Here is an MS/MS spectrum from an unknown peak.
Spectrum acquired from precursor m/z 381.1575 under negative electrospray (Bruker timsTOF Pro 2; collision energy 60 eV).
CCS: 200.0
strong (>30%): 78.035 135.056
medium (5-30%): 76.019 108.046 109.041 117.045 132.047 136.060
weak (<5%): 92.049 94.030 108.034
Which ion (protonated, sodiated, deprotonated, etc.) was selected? [M-H]-. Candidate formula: C20H22N4O4. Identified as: N2-methyl-N5-[4-methyl-3-(morpholine-4-carbonyl)phenyl]pyridine-2,5-dicarboxamide. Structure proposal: CNC(=O)c1ccc(C(=O)Nc2ccc(C)c(C(=O)N3CCOCC3)c2)cn1.
